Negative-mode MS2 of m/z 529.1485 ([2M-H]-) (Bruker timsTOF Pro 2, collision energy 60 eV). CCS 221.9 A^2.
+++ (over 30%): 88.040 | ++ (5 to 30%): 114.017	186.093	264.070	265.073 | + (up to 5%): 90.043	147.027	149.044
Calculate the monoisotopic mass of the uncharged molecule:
265.0773
So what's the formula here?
C13H15NO3S
Identify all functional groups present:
carboxylic acid, amide, thioether, benzene ring
Putative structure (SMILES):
CC(NC(=O)C1SCCc2ccccc21)C(=O)O
